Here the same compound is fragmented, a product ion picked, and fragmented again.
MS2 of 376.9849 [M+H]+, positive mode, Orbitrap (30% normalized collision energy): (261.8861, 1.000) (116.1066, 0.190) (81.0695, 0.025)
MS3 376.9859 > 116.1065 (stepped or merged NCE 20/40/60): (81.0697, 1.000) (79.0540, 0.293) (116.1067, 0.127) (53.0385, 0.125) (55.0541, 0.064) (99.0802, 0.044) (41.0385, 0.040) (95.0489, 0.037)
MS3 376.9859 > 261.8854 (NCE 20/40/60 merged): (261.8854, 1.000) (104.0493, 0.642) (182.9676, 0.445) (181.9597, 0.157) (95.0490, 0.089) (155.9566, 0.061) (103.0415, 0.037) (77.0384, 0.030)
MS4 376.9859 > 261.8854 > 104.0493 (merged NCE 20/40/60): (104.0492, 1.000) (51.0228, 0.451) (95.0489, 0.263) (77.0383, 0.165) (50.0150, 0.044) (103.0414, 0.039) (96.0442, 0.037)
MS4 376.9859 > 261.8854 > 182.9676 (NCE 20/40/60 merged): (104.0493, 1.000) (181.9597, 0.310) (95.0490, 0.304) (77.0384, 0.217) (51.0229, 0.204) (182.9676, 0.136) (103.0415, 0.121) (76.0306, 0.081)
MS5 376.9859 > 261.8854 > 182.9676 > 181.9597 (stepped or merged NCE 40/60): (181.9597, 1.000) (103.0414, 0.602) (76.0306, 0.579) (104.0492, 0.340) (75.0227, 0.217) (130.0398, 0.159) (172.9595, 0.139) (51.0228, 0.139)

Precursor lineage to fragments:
C13H19Br2N2O+ -(C7H5Br2N)-> C6H14NO+
C13H19Br2N2O+ -(C6H13NO)-> C7H6Br2N+ -(Br)-> C7H6BrN+ -(H)-> C7H5BrN+
- Formula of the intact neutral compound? C13H18Br2N2O
- Candidate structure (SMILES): C(NC1CCC(O)CC1)c1cc(Br)cc(Br)c1N
- What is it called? trans-4-[(2-amino-3,5-dibromophenyl)methylamino]cyclohexan-1-ol
